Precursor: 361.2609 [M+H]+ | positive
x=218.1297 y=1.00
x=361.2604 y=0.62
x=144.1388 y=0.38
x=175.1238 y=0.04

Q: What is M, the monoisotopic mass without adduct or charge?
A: 360.2525
Q: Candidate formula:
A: C20H32N4O2
Q: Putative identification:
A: 3-(2-methylpropoxy)-N-{1-[(pyridin-4-yl)methyl]piperidin-4-yl}pyrrolidine-1-carboxamide
Q: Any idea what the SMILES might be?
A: c1cnccc1CN1CCC(NC(=O)N2CCC(OCC(C)C)C2)CC1
Q: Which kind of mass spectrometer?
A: Bruker timsTOF Pro 2
Q: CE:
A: 20 eV
Q: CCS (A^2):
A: 193.6
